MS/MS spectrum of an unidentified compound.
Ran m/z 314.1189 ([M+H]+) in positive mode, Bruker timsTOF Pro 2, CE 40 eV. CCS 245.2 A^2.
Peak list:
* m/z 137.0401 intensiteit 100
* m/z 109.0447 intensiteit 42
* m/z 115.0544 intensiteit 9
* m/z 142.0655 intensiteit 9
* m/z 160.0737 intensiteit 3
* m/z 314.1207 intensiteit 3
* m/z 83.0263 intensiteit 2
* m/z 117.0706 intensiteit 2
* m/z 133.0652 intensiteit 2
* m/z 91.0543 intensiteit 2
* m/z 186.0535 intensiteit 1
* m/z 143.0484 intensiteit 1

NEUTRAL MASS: 313.1114
PRECURSOR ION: C18H17FNO3+
FRAGMENTS: 137.0401 C8H6FO+; 115.0544 C9H7+; 109.0447 C7H6F+
FORMULA: C18H16FNO3
RDBE: 11
SMILES: O=C(O)c1ccc2c(c1)CCN(C(=O)c1ccc(CF)cc1)C2
